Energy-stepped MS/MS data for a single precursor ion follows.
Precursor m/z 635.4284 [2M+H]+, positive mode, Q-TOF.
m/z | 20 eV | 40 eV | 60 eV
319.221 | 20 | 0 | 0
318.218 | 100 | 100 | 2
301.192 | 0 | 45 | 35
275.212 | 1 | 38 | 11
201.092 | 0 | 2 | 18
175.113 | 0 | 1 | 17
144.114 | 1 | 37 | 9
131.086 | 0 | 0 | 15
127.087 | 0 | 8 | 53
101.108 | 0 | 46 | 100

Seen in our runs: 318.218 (C18H28N3O2+) tops the low-energy scan, 101.108 (C5H13N2+) tops the high-energy scan.
1. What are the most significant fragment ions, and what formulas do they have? 318.218 C18H28N3O2+; 301.192 C18H25N2O2+; 275.212 C17H27N2O+; 175.113 C12H15O+; 144.114 C6H14N3O+; 131.086 C10H11+; 127.087 C6H11N2O+; 101.108 C5H13N2+
2. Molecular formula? C18H27N3O2
3. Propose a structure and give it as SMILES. Cc1ccc(CCCCC(=O)N2CCCN(C(N)=O)CC2)cc1
